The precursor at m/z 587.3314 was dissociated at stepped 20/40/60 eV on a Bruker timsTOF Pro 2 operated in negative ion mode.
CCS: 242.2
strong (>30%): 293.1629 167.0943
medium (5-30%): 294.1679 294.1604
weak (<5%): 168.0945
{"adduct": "[2M-H]-", "neutral_mass": "294.1692", "formula": "C14H22N4O3", "smiles": "O=C(COC1CCCC1)N1CCCC(c2nc(=O)[nH][nH]2)C1", "name": "5-{1-[2-(cyclopentyloxy)acetyl]piperidin-3-yl}-2,3-dihydro-1H-1,2,4-triazol-3-one"}
